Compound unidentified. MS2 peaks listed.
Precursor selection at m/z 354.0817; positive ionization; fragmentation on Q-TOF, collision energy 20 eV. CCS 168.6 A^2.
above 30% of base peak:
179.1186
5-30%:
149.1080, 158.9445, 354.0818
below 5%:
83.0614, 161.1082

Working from [M+H]+: M = 354.0817 - 1.0073 = 353.0744 Da.
Elemental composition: C15H20BrN3O2, +1.5 ppm, RDBE 7.
Sub-formulas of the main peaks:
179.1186 C10H15N2O+, loss of C5H6BrNO
161.1082 C10H13N2+, loss of C5H8BrNO2
158.9445 C5H4BrO+, loss of C10H17N3O
149.1080 C9H13N2+, loss of C6H8BrNO2
83.0614 C4H7N2+, loss of C11H14BrNO2
Cleavage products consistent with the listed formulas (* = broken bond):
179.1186 *C(c1nccn1C)C1CCOCC1
158.9445 *Cc1ccc(Br)o1
83.0614 *c1nccn1C
Match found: C15H20BrN3O2 / Cn1ccnc1C(NCc1ccc(Br)o1)C1CCOCC1
